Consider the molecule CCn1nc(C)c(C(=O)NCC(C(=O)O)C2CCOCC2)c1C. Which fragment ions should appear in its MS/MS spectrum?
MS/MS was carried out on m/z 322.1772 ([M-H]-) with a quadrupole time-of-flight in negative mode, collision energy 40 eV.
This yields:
Mass	I	Ion
119.051	34	C8H7O-
123.093	81	C7H11N2-
143.071	146	C7H11O3-
166.100	1000	C8H12N3O-
